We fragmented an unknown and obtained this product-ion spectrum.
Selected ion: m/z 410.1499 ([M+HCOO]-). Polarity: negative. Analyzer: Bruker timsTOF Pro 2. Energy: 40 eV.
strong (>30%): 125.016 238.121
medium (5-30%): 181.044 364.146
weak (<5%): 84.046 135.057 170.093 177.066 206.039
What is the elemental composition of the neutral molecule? C18H24ClN3O3. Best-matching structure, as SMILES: CN1CCN(CC(=O)NC2(Cc3ccc(Cl)cc3)CCOC2)CC1=O.
